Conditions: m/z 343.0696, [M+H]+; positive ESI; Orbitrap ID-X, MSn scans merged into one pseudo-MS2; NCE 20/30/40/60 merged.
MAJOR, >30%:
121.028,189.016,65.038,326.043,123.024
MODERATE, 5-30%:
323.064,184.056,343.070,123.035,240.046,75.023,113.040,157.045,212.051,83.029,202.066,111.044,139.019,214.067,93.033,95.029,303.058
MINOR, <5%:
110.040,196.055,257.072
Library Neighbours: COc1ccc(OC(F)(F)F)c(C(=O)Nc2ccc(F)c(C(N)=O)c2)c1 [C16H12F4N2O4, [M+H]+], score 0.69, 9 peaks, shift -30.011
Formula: C15H10F4N2O3
Groups: amide; benzene ring; trifluoromethyl; aryl fluoride
Smiles: NC(=O)c1cc(NC(=O)c2ccccc2OC(F)(F)F)ccc1F
